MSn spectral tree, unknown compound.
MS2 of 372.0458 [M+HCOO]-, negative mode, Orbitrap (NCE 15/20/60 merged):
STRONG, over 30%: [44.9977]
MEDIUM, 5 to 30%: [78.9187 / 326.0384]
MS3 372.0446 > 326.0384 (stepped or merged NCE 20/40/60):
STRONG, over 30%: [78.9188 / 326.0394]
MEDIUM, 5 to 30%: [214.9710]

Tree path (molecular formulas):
C15H19BrNO5- -(CH2O2)-> C14H17BrNO3-
Q: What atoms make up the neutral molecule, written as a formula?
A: C14H18BrNO3
Q: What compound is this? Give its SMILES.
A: O(C)c1cc(C(=O)NC2CCCC2)cc(OC)c1Br
